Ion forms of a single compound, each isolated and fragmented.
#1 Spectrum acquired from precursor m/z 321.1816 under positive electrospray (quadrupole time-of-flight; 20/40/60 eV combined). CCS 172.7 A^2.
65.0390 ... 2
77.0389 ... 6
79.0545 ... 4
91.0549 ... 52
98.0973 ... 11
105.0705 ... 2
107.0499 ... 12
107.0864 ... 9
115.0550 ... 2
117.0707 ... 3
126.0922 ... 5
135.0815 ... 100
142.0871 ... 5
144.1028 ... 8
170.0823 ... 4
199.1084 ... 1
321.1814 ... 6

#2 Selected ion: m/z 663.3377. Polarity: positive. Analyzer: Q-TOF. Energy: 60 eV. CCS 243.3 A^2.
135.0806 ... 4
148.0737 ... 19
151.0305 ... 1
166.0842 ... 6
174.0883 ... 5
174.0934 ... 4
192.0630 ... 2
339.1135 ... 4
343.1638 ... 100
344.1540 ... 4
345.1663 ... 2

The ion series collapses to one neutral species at 320.1743 from 321.1816 as [M+H]+; 320.1742 from 663.3377 as [2M+Na]+.
FORMULA: C17H24N2O4
FRAGMENTS: from the [2M+Na]+ precursor, 343.1638 C17H24N2NaO4+; 174.0883 C9H13NNaO+; 166.0842 C7H13NNaO2+; 148.0737 C7H11NNaO+; 135.0806 C9H11O+
SMILES: CCOc1ccccc1CNC(=O)N1CCC(C)C(C(=O)O)C1
NAME: 1-{[(2-ethoxyphenyl)methyl]carbamoyl}-4-methylpiperidine-3-carboxylic acid
